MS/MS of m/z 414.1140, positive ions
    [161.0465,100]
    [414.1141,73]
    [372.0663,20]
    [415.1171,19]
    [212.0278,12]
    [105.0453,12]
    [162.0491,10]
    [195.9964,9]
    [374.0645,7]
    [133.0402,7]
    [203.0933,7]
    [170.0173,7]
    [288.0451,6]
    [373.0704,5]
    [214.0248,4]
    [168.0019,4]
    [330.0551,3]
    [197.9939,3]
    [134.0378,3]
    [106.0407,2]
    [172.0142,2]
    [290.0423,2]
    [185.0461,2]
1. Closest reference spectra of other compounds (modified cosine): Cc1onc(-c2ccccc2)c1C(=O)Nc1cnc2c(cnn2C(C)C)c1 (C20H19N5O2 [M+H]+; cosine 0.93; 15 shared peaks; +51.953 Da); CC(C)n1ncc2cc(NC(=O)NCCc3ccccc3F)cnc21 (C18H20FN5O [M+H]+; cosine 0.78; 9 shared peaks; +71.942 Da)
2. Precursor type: [M+H]+
3. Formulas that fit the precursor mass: C20H17ClFN5O2 (+3.0 ppm), C23H21F2NS2 (-3.9 ppm), C17H21ClFN5O2S (-5.2 ppm), C11H17F2N7O8 (-9.5 ppm); 191 CHNOPSFCl formulas within 10 ppm
4. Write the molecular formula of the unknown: C20H17ClFN5O2
5. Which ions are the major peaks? 372.0663 C17H12ClFN5O2+, 212.0278 C10H8ClFNO+, 203.0933 C10H11N4O+, 195.9964 C9H4ClFNO+, 170.0173 C8H6ClFN+
6. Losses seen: C3H6 (propene) to 372.0663
7. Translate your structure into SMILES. Cc1onc(-c2c(F)cccc2Cl)c1C(=O)Nc1cnc2c(cnn2C(C)C)c1
8. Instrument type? Bruker timsTOF Pro 2
9. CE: 20/40/60 eV combined
10. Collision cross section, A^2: 199.1
